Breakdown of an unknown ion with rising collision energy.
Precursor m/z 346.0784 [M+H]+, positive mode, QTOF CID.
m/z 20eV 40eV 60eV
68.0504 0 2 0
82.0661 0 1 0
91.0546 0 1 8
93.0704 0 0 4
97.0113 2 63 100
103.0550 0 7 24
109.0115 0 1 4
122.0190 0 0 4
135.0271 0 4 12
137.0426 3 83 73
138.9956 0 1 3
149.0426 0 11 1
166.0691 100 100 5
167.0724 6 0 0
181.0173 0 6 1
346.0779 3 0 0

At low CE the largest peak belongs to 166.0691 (C9H12NS+); by high CE, 97.0113 (C5H5S+) is largest.
{"fragments": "166.0691 C9H12NS+; 149.0426 C9H9S+; 137.0426 C8H9S+; 135.0271 C8H7S+; 97.0113 C5H5S+", "formula": "C17H16ClN3OS", "smiles": "Clc1ccc(-c2nnc(CN3CCCC3c3ccsc3)o2)cc1"}
